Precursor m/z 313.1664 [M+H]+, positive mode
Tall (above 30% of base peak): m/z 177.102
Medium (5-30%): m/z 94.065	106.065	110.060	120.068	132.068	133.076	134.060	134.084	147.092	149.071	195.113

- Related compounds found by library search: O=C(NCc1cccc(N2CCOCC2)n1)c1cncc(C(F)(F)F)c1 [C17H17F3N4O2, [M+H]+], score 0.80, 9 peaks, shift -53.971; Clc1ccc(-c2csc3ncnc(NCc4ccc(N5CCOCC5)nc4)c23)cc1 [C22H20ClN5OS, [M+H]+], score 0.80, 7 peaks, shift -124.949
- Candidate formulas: C14H29FO2S2 (-0.6 ppm), C17H20N4O2 (+1.6 ppm), C13H25FO7 (+2.2 ppm), C16H25ClN2O2 (-4.3 ppm); 16 CHNOPSFCl formulas within 5 ppm
- What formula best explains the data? C17H20N4O2
- Fragment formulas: 177.102 C10H13N2O+; 147.092 C9H11N2+; 134.084 C8H10N2+; 134.060 C8H8NO+; 133.076 C8H9N2+
- Structure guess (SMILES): Cc1cccc(C(=O)NCc2cccc(N3CCOCC3)n2)n1
- MS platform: Orbitrap ID-X
- Collision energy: NCE 45%
